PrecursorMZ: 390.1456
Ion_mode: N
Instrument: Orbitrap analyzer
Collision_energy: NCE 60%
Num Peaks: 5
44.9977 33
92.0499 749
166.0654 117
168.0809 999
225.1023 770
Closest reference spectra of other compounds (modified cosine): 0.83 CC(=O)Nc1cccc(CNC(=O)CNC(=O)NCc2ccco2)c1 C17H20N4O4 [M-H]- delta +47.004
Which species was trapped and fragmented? [M+HCOO]-
So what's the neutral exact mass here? 345.1477
Candidate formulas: C18H23ClF3N (+0.8 ppm), C21H19N3O2 (-1.0 ppm), C15H24ClF4NO (-2.5 ppm), C18H20FN3O3 (-4.3 ppm), C9H22F2N7O3P (-4.6 ppm); 30 CHNOPSFCl formulas within 5 ppm
What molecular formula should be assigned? C21H19N3O2
Annotate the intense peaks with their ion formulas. 225.1023 C14H13N2O-, 92.0499 C6H6N-
Going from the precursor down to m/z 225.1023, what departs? C8H7NO3
Translate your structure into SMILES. CN(C(=O)c1cccc(NC(=O)Nc2ccccc2)c1)c1ccccc1
